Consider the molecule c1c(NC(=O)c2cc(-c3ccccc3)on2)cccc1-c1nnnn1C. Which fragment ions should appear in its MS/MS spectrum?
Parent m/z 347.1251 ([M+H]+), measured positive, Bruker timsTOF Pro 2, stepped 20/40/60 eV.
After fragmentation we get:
159.056: 100 C9H7N2O+, 304.109: 69, 347.126: 38 C18H15N6O2+, 172.040: 37 C10H6NO2+, 290.093: 20, 105.034: 18 C7H5O+, 90.034: 15 C6H4N+, 145.040: 13, 132.069: 8, 144.032: 8, 77.039: 7 C6H5+, 116.050: 6 C8H6N+
